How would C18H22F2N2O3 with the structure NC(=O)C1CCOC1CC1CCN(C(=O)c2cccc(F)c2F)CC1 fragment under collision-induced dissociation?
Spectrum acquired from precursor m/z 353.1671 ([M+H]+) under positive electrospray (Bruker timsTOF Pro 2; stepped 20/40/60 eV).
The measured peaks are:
       M/Z    rel_int        Ion
   91.0550          2
   93.0704          3      C7H9+
  113.0203         16    C6H3F2+
  141.0158        100   C7H3F2O+
  195.1496          3 C11H19N2O+
  222.0735          3 C12H10F2NO+
  250.1045          2 C14H14F2NO+
  268.1160          4 C14H16F2NO2+
  335.1573          4 C18H21F2N2O2+
  336.1410         62 C18H20F2NO3+
  353.1675         77 C18H23F2N2O3+
CCS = 174.7
